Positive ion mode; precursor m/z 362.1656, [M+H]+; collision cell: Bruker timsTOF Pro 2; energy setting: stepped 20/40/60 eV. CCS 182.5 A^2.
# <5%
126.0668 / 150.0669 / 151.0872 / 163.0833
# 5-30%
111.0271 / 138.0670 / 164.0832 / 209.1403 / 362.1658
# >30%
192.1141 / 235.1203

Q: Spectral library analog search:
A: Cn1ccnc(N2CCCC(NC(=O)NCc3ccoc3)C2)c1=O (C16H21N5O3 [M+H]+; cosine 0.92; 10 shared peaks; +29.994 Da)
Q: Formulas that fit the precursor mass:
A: C18H29Cl2NO2 (+2.2 ppm), C17H23N5O2S (+3.0 ppm), C12H23F4N5OS (+6.6 ppm), C10H24FN5O8 (-7.1 ppm), C22H23N3S (-8.2 ppm); 68 CHNOPSFCl formulas within 10 ppm
Q: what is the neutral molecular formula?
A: C17H23N5O2S
Q: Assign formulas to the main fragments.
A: 235.1203 C11H15N4O2+, 209.1403 C10H17N4O+, 192.1141 C10H14N3O+, 164.0832 C8H10N3O+, 111.0271 C6H7S+
Q: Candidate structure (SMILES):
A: c1(C)cscc1CNC(=O)NC1CCCN(c2nccn(C)c2=O)C1
